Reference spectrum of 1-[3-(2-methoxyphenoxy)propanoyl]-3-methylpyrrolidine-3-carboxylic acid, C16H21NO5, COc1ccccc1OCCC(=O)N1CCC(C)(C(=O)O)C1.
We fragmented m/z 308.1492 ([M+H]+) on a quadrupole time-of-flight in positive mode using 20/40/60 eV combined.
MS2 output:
strong (>30%): 84.0820 130.0869 184.0973 308.1497
medium (5-30%): 112.0765 122.0370 128.0713
weak (<5%): 82.0665 110.0606 110.0974 156.0663 156.1024 179.0711 262.1439
CCS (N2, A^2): 171.6
